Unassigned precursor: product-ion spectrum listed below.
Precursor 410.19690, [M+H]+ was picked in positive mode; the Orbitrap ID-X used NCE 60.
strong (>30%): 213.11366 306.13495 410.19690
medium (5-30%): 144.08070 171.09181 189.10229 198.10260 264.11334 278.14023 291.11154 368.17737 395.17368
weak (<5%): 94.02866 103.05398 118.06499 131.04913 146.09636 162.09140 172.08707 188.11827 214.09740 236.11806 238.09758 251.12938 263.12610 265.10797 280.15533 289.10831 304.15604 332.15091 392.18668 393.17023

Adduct [M+H]+ -> M = 410.19690 - 1.0073 = 409.1896 Da
The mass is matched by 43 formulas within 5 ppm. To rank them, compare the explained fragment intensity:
C25H23N5O -1.6 ppm, 96%
C22H24FN5O2 -4.3 ppm, 89%
C17H25ClFN9 -2.3 ppm, 86%
C19H28ClF4N3 -2.8 ppm, 76%
Going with C25H23N5O here - most fragments fit it, -1.6 ppm off, RDBE 17.
Major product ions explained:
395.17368 C24H21N5O+, loss of a methyl radical (CH3)
306.13495 C17H16N5O+, loss of C8H8
304.15604 C18H18N5+, loss of C7H6O
291.11154 C16H13N5O+, loss of C9H11
278.14023 C16H16N5+, loss of C9H8O
198.10260 C12H12N3+, loss of C13H12N2O
171.09181 C11H11N2+, loss of C14H13N3O
Observed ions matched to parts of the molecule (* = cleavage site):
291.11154 *C(=O)c1cnc(Nc2nc(C)c3cc(CC)ccc3n2)nc1*
278.14023 *Cc1nc(Nc2nc(C)c3cc(CC)ccc3n2)ncc1*
171.09181 *c1nc(C)c2cc(CC)ccc2n1
Note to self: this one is CCc1ccc2nc(Nc3ncc4c(n3)CC(c3ccccc3)CC4=O)nc(C)c2c1, C25H23N5O.
